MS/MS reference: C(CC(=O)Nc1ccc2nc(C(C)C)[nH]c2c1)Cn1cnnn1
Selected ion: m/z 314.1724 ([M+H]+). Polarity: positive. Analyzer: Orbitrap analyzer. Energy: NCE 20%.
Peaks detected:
over 30%: 244.1447 [C14H18N3O+]	314.1726 [C15H20N7O+]
5 to 30%: 174.1029 [C10H12N3+]	176.1184 [C10H14N3+]	286.1665
up to 5%: 111.0554	202.0971 [C11H12N3O+]
